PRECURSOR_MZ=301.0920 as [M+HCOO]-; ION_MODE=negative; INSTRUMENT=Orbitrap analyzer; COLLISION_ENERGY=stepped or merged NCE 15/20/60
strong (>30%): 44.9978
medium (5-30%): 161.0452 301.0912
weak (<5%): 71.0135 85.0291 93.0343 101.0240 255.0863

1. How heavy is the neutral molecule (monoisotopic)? 256.0947
2. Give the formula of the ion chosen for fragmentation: C13H17O8-
3. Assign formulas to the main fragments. 161.0452 C6H9O5-, 93.0343 C6H5O-, 44.9978 CHO2-
4. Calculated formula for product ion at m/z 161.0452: C6H9O5-
5. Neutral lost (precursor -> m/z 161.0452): C7H8O3
6. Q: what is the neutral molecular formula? C12H16O6
7. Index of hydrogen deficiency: 5
8. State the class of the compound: Organooxygen compounds / Carbohydrates and carbohydrate conjugates
9. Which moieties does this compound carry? alcohol; glycoside; benzene ring
10. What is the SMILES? OCC1OC(Oc2ccccc2)C(O)C(O)C1O
11. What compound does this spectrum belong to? Phenyl beta-D-glucopyranoside
